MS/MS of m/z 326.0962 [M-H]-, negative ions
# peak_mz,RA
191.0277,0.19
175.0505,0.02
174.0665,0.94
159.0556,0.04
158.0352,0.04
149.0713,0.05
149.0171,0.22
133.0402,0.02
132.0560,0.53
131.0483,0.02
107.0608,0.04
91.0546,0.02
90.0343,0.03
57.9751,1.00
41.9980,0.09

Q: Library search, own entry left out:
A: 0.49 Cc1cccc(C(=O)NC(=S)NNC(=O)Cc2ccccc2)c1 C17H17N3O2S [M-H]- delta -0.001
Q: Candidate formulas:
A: C17H17N3O2S (-2.1 ppm), C13H20ClF2NO4 (-4.3 ppm), C12H20F3N3S2 (-4.9 ppm); 30 CHNOPSFCl formulas within 5 ppm
Q: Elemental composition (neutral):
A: C17H17N3O2S
Q: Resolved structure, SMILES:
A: CC(=O)Nc1cccc(NC(=S)NC(=O)Cc2ccccc2)c1
Q: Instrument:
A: Orbitrap ID-X
Q: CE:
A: NCE 60%
